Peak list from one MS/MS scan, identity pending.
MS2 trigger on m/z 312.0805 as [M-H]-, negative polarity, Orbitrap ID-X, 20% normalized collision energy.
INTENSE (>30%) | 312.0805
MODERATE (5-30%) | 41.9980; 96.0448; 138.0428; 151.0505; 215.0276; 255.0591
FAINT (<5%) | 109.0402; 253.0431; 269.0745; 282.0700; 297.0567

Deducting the [M-H]- adduct from the precursor gives 312.0805 + 1.0073 = 313.0878 Da.
formula_candidates=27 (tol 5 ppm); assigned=C16H15N3O2S; error=-2.3 ppm; rdbe=11
Fragment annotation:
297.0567 C15H11N3O2S-, loss of a methyl radical (CH3)
215.0276 C11H7N2OS-, loss of C5H7NO
151.0505 C7H7N2O2-, loss of C9H7NS
138.0428 C6H6N2O2-, loss of C10H8NS
96.0448 C5H6NO-, loss of C11H8N2OS
41.9980 CNO-, loss of C15H14N2OS; cyanate
Annotated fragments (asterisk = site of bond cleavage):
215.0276 *C(=O)NCc1ccnc(-c2cccs2)c1
151.0505 *CNC(=O)c1c(C)noc1C
138.0428 *NC(=O)c1c(C)noc1C
96.0448 *c1c(C)noc1C
Answer: C16H15N3O2S, Cc1noc(C)c1C(=O)NCc1ccnc(-c2cccs2)c1
